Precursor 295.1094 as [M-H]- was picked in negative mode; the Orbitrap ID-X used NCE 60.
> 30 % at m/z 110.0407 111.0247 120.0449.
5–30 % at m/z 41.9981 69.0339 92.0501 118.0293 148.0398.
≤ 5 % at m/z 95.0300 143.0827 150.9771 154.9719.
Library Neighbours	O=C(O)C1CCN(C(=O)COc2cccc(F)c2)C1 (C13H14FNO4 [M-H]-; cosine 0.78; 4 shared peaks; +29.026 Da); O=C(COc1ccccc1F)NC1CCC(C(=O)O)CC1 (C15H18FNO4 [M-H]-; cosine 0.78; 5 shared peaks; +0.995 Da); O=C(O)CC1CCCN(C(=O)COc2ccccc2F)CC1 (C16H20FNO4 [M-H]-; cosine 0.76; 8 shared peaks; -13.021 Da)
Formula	C14H17FN2O4
Fragments	120.0449 C7H6NO-; 118.0293 C7H4NO-; 111.0247 C6H4FO-
Smiles	NC(=O)C1(O)CCN(C(=O)COc2ccccc2F)CC1
